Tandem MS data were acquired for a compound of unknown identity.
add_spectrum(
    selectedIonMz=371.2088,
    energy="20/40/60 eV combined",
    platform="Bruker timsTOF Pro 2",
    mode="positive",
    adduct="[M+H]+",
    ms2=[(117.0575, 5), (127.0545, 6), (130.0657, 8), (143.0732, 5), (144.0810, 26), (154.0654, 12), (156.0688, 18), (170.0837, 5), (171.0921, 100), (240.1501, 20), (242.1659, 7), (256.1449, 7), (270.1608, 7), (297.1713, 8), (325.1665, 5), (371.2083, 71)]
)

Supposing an [M+H]+ ion, M works out to 371.2088 - 1.0073 = 370.2015 Da.
Filtering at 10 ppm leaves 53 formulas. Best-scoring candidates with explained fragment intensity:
C20H26N4O3 +2.8 ppm, 95%
C10H24F2N10O3 +3.9 ppm, 87%
C18H23FN8 -3.9 ppm, 90%
C20H26F4N2 -4.6 ppm, 91%
C13H23FN10O2 +7.0 ppm, 93%
C20H26N4O3 was retained as the molecular formula: +2.8 ppm, RDBE 10, best fragment agreement.
Sub-formulas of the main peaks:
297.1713 C17H21N4O+, loss of C3H6O2
270.1608 C16H20N3O+, loss of C4H7NO2
256.1449 C15H18N3O+, loss of C5H9NO2
242.1659 C15H20N3+, loss of C5H7NO3
240.1501 C15H18N3+, loss of C5H9NO3
171.0921 C11H11N2+, loss of C9H16N2O3
156.0688 C10H8N2+, loss of C10H19N2O3
154.0654 C11H8N+, loss of C9H19N3O3
130.0657 C9H8N+, loss of C11H19N3O3
Correct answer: CCOC(=O)C(N)C(=O)N1Cc2cnn(-c3ccccc3)c2CC(C)(C)C1 with formula C20H26N4O3
